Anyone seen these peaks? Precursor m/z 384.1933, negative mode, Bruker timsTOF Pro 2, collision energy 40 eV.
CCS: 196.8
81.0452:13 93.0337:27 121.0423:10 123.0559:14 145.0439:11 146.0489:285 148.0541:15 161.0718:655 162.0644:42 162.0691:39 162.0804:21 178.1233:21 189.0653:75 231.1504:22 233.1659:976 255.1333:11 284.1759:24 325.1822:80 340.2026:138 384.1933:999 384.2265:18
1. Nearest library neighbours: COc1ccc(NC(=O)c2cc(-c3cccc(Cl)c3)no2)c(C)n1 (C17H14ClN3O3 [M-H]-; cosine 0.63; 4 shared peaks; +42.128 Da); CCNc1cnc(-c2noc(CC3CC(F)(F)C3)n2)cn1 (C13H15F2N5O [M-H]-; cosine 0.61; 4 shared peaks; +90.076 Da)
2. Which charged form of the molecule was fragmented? [M-H]-
3. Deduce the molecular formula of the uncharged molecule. C21H27N3O4
4. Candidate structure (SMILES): Cc1ccc(-c2nn(C)cc2C(=O)N2CCC3CC(CC(=O)O)CCC3C2)o1
